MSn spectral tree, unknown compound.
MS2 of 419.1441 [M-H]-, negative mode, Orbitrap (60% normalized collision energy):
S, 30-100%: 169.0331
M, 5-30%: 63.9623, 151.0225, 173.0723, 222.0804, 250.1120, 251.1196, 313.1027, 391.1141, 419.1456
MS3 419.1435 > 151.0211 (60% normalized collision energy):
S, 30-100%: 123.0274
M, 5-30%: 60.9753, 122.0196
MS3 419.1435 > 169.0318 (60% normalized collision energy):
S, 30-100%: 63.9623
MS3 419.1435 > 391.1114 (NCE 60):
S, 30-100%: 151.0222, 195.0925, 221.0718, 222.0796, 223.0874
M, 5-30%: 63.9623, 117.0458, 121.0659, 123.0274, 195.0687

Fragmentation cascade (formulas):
C24H23N2O3S- -(C16H16N2O2)-> C8H7OS-
C24H23N2O3S- -(C16H14N2O)-> C8H9O2S-
C24H23N2O3S- -(C2H4)-> C22H19N2O3S-
1. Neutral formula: C24H24N2O3S
2. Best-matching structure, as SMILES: Cc1ccc(C)c(S(=O)(=O)Nc2ccc3c(c2)CCCN3C(=O)c2ccccc2)c1
